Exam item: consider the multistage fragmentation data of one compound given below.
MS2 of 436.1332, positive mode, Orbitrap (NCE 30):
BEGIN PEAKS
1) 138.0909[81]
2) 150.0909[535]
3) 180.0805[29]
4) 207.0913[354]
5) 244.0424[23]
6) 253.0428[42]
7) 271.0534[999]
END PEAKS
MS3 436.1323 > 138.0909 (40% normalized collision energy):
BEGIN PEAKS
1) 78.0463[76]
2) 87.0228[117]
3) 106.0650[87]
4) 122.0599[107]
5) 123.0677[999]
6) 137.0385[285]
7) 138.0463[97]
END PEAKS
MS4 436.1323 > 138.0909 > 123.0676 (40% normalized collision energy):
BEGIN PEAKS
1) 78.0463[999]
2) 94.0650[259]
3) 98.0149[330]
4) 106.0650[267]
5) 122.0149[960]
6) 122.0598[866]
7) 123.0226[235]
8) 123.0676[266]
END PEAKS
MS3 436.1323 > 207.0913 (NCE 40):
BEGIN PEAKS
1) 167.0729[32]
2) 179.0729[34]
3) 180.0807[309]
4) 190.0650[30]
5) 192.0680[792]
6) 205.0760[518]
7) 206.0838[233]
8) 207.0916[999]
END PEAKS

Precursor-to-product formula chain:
C23H22N3O4S+ -(C15H10N2O3S)-> C8H12NO+ -(CH3)-> C7H9NO+
C23H22N3O4S+ -(C9H11NO4S)-> C14H11N2+
adduct	[M+H]+
formula	C23H21N3O4S
smiles	COc1ccc(C)cc1NC(=O)CN1N=C(c2ccccc2)c2ccccc2S1(=O)=O
